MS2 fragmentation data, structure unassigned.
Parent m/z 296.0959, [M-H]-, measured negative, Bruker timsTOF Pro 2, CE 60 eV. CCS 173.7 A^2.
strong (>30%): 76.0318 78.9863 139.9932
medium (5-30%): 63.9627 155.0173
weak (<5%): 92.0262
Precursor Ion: C14H18NO4S-
Formula: C14H19NO4S
Smiles: CC1(C)OCCC1NC(=O)c1ccc(S(C)(=O)=O)cc1
Name: N-(2,2-dimethyloxolan-3-yl)-4-methanesulfonylbenzamide
